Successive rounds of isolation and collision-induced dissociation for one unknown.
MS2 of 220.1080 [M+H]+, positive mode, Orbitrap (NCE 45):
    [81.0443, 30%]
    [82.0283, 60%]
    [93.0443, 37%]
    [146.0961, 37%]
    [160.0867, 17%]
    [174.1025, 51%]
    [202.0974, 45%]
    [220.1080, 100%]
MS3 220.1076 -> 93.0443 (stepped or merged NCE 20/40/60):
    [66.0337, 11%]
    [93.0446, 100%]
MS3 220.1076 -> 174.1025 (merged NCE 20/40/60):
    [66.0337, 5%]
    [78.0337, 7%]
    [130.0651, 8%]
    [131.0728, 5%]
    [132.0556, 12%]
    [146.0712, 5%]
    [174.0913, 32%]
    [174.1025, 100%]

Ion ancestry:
C11H14N3O2+ -(C6H9NO2)-> C5H5N2+
C11H14N3O2+ -(CH2O2)-> C10H12N3+
formula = C11H13N3O2
smiles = Cc1ccc(C)n1-c1c(C(=O)O)cnn1C
